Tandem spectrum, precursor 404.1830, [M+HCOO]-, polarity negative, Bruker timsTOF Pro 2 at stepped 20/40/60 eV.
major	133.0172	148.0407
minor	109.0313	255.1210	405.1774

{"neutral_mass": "359.1845", "candidate_formulas": "C19H25N3O4 (+0.8 ppm), C12H31ClN5O3P (-1.4 ppm), C15H29N5OS2 (+9.6 ppm), C16H26F5NO2 (-9.9 ppm); 50 CHNOPSFCl formulas within 10 ppm", "formula": "C19H25N3O4", "smiles": "C(COc1ccc(C#N)cc1OC)CC(=O)NCC(=O)N1CCCCC1"}
